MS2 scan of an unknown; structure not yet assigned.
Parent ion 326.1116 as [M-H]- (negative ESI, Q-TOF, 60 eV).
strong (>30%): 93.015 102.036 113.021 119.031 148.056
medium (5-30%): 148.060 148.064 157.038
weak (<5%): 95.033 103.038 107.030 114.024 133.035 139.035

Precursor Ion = C18H14F2N3O-
Formula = C18H15F2N3O
Groups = nitrile, urea, benzene ring, aryl fluoride
Smiles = N#Cc1cccc(CNC(=O)N2CCc3c(F)ccc(F)c3C2)c1
